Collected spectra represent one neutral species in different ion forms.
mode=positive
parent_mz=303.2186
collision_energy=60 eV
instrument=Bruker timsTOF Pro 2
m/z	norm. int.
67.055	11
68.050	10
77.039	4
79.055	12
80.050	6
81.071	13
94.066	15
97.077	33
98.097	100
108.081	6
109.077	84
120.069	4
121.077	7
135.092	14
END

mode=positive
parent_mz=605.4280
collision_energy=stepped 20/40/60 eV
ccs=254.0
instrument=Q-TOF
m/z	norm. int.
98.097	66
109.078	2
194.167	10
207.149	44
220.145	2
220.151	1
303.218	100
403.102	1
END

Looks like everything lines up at 302.2113 from 303.2186 as [M+H]+; 302.2104 from 605.4280 as [2M+H]+ neutral.
{"formula": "C17H26N4O", "fragments": "from the [M+H]+ precursor, 135.092 C8H11N2+; 109.077 C6H9N2+; 98.097 C6H12N+; 97.077 C5H9N2+; 94.066 C6H8N+", "smiles": "Cc1n[nH]c(C)c1C1CCCCCN1C(=O)NC1CC=CC1"}
